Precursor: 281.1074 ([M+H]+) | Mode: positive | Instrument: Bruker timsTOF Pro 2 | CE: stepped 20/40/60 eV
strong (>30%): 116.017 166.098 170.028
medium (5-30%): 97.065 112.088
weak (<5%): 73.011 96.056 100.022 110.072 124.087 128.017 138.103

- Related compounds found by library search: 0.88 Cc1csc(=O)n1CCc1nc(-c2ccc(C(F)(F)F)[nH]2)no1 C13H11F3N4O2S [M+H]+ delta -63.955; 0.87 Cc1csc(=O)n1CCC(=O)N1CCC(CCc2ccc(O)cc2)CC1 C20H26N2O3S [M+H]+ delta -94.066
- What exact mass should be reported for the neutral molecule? 280.0994
- Which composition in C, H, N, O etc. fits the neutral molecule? C12H16N4O2S
- What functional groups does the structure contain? amide; pyrazole; thiazole
- Predicted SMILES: C(Cn1c(C)csc1=O)C(=O)N(C)c1ccn(C)n1
- Name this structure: N-methyl-N-(1-methyl-1H-pyrazol-3-yl)-3-(4-methyl-2-oxo-2,3-dihydro-1,3-thiazol-3-yl)propanamide
